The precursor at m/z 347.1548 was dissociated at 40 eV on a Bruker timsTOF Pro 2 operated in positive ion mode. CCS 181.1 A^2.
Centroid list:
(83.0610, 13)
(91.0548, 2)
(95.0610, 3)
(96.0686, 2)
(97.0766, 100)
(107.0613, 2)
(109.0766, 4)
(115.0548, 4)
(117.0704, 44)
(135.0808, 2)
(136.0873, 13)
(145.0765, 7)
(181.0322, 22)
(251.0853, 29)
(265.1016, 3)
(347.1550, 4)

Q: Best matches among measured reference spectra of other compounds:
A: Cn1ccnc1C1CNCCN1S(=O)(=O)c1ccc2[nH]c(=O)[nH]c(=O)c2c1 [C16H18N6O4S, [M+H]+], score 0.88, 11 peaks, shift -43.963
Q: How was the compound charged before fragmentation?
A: [M+H]+
Q: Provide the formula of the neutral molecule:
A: C17H22N4O2S
Q: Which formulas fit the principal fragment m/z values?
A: 251.0853 C12H15N2O2S+, 117.0704 C9H9+, 97.0766 C5H9N2+
Q: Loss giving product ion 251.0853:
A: C5H8N2
Q: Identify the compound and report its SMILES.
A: Cn1ccnc1C1CNCCN1S(=O)(=O)c1ccc2c(c1)CCC2
